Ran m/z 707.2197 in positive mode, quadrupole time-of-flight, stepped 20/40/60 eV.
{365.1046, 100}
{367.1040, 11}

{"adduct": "[2M+Na]+", "neutral_mass": "342.1150", "formula": "C17H18N4O2S", "rdbe": "11"}
